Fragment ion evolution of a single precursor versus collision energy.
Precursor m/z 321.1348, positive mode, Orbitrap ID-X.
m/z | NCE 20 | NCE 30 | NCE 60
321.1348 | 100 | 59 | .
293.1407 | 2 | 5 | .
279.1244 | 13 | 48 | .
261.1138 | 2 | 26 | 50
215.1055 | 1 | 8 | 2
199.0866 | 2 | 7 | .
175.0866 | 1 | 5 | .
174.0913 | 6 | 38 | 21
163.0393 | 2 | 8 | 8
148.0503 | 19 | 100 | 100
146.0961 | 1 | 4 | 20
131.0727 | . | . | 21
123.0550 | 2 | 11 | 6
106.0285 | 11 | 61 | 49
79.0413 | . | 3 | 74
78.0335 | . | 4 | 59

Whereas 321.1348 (C18H17N4O2+) is the most intense fragment under gentle conditions, 148.0503 (C7H6N3O+) prevails under harsh ones.
Question: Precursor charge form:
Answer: [M+H]+
Question: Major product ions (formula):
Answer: 279.1244 C16H15N4O+; 261.1138 C16H13N4+; 174.0913 C11H12NO+; 148.0503 C7H6N3O+; 146.0961 C10H12N+; 131.0727 C9H9N+; 79.0413 C5H5N+; 78.0335 C5H4N+
Question: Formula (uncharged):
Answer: C18H16N4O2
Question: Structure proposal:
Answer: Cc1cccc(N2CC(c3noc(-c4ccncc4)n3)CC2=O)c1
